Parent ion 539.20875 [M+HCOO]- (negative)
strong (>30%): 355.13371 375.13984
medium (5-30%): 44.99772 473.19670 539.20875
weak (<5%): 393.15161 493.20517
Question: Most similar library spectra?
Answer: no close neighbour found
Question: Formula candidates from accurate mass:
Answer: C20H33F2N4O6P (-0.1 ppm), C13H33F2N10O4PS (-1.4 ppm), C26H32F2O7 (-2.2 ppm), C21H29F2N8O2P (-2.8 ppm), C26H31N4O4P (+4.6 ppm); 148 CHNOPSFCl formulas within 5 ppm
Question: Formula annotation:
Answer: C26H32F2O7
Question: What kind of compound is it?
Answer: Lipids and lipid-like molecules > Steroids and steroid derivatives > Pregnane steroids
Question: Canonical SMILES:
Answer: CC(=O)OCC(=O)C12OC(C)(C)OC1CC1C3CC(F)C4=CC(=O)C=CC4(C)C3(F)C(O)CC12C
Question: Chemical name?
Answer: fluocinonide
Question: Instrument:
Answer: Orbitrap ID-X
Question: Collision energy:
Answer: NCE 20%
